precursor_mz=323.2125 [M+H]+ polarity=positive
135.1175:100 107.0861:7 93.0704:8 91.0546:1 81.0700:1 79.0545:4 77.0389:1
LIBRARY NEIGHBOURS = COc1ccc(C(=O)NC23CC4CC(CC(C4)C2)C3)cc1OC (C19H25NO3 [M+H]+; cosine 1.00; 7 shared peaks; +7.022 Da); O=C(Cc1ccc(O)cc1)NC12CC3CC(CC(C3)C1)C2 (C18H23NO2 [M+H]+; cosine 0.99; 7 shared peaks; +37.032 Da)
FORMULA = C21H26N2O
FRAGMENTS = 135.1175 C10H15+; 107.0861 C8H11+; 93.0704 C7H9+; 79.0545 C6H7+
SMILES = c1cccc2ccn(CCC(=O)NC34CC5CC(CC(C5)C3)C4)c12
INSTRUMENT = Bruker timsTOF Pro 2
COLLISION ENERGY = 40 eV
CCS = 185.2
